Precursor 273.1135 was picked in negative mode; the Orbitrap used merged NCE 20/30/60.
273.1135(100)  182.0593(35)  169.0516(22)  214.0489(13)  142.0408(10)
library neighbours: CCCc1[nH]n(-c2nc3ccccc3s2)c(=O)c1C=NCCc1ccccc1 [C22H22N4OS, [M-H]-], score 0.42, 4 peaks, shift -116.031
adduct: [M-H]-
candidate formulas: C8H20ClFN4O3 (-0.1 ppm), C7H12F2N10 (-2.4 ppm), C17H14N4 (-3.9 ppm); 12 CHNOPSFCl formulas within 5 ppm
formula: C17H14N4
fragments: 182.0593 C10H6N4-; 169.0516 C9H5N4-; 142.0408 C8H4N3-
smiles: N#Cc1ccc2ncnc(NCCc3ccccc3)c2c1
name: Senexin A
